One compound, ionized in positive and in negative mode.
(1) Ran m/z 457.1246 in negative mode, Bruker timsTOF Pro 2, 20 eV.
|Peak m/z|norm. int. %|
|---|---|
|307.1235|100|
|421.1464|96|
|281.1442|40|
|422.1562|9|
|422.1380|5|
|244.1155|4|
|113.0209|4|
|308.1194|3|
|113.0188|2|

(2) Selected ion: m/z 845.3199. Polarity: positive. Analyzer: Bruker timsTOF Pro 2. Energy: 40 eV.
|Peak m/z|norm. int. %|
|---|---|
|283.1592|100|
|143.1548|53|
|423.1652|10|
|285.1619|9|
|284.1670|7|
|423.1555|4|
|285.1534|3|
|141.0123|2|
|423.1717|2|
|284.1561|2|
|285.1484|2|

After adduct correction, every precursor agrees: 422.1552 from 457.1246 as [M+Cl]-, 422.1563 from 845.3199 as [2M+H]+.
Provide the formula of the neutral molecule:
C18H26N6O2S2
Peak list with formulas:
from the [M+Cl]- precursor, 422.1562 C18H26N6O2S2-; 421.1464 C18H25N6O2S2-; 308.1194 C13H18N5O2S-; 307.1235 C14H19N4O2S-; 281.1442 C13H21N4OS-
Propose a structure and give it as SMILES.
Cc1cnc(NC(=O)NCC2CCCC(CNC(=O)Nc3ncc(C)s3)C2)s1
